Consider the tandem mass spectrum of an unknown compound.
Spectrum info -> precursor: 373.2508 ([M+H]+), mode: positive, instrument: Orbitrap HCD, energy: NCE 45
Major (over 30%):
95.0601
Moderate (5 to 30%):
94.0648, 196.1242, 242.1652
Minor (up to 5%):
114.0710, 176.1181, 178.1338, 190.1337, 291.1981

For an [M+H]+ ion, the uncharged species has mass 373.2508 - 1.0073 = 372.2435 Da.
Exam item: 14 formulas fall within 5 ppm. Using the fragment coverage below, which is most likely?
C20H29FN6 -0.7 ppm, 100%
C19H36N2O3S -3.1 ppm, 85%
C17H30F2N6O -3.7 ppm, 93%
C15H32N8OS +4.2 ppm, 75%
Consensus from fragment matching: C20H29FN6 (-0.7 ppm error, RDBE 9).
Given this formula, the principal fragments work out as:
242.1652 C15H20N3+, loss of C5H10FN3
196.1242 C10H15FN3+, loss of C10H15N3
190.1337 C11H16N3+, loss of C9H14FN3
95.0601 C5H7N2+, loss of C15H23FN4
94.0648 C6H8N+, loss of C14H22FN5
Annotation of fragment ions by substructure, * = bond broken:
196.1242 *CC1CC(F)CN1Cc1nccn1C
190.1337 *CN(C)c1nc(C)nc2c1CCCC2
95.0601 *Cc1nccn1C
Our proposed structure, n1c(C)nc2c(c1N(C)CC1CC(F)CN1Cc1nccn1C)CCCC2, matches the formula C20H29FN6.
WARNING: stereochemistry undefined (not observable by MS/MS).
